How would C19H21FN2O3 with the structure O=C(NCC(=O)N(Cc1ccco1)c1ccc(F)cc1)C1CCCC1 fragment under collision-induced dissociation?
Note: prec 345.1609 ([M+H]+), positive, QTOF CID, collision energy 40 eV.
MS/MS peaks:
# m/z	I	Annotation
69.070	12	C5H9+
81.034	100	C5H5O+
97.065	15	C6H9O+
98.097	6	C6H12N+
126.092	4	C7H12NO+
154.086	3	C8H12NO2+
CCS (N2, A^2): 183.5
